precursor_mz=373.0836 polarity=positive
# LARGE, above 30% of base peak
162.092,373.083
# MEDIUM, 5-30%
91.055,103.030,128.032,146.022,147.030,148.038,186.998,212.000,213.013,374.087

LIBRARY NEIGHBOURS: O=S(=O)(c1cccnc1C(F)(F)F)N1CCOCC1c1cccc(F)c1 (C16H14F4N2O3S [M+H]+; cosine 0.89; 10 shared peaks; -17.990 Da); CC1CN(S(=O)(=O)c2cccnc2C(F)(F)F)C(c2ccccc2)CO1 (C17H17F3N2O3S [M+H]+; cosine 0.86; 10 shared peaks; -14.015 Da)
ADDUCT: [M+H]+
CANDIDATE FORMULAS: C16H15F3N2O3S (+2.1 ppm), C17H22FO2PS2 (-5.3 ppm), C18H22ClFOS2 (-5.8 ppm); 169 CHNOPSFCl formulas within 10 ppm
FORMULA: C16H15F3N2O3S
PRECURSOR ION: C16H16F3N2O3S+
FRAGMENTS: 213.013 C8H6FN2O2S+, 148.038 C6H5F3N+, 146.022 C6H3F3N+
NAME: 3-phenyl-4-{[2-(trifluoromethyl)pyridin-3-yl]sulfonyl}morpholine
SMILES: O=S(=O)(c1cccnc1C(F)(F)F)N1CCOCC1c1ccccc1
INSTRUMENT: Bruker timsTOF Pro 2
COLLISION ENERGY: stepped 20/40/60 eV
CCS: 170.0
